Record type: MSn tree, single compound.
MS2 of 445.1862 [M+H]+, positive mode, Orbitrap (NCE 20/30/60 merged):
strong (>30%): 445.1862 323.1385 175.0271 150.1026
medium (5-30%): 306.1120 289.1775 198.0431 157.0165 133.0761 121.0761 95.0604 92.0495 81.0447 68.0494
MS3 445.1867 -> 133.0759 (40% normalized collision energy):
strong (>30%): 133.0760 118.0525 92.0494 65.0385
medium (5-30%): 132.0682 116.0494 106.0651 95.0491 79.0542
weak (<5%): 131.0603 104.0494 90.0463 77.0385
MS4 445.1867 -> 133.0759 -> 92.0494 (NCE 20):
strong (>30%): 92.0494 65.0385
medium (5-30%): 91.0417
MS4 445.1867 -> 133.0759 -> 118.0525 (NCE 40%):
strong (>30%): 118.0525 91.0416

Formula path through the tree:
C20H26ClN8O2+ -(C12H17ClN6O2)-> C8H9N2+ -(C2H3N)-> C6H6N+
C20H26ClN8O2+ -(C12H17ClN6O2)-> C8H9N2+ -(CH3)-> C7H6N2+
FORMULA: C20H25ClN8O2
SMILES: CCc1n[nH]c(C(=O)N2CC(NC(=O)CCc3cn[nH]c3)C(c3cnn(C)c3)C2)c1Cl
